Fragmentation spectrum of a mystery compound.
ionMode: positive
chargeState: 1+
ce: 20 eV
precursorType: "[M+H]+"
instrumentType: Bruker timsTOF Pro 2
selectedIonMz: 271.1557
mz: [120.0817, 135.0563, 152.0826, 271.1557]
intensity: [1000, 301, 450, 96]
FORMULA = C15H18N4O
SMILES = Cc1cnccc1CCNC(=O)c1cn2c(n1)CCC2
NAME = N-[2-(3-methylpyridin-4-yl)ethyl]-5H,6H,7H-pyrrolo[1,2-a]imidazole-2-carboxamide
